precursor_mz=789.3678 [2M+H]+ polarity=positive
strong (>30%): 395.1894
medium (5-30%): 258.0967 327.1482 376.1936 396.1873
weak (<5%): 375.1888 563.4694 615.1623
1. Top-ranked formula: C19H24F2N4O3
2. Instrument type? Bruker timsTOF Pro 2
3. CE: 40 eV
4. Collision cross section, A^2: 260.3
